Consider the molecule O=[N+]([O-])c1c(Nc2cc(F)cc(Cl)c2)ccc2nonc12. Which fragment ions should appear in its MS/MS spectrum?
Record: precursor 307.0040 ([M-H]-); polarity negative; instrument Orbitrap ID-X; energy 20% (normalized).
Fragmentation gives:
abundant [over 30%]: 261.0098 [C12H5ClFN3O-], 307.0025 [C12H5ClFN4O3-]. less abundant [5 to 30%]: 116.0249 [C6H2N3-], 174.0228, 225.0333 [C12H4FN3O-], 241.0035, 241.0287 [C12H4FN3O2-], 247.0064 [C12H5ClFN2O-], 256.9987 [C12H4ClN3O2-], 271.0260 [C12H4FN4O3-], 286.9962 [C12H4ClN4O3-].
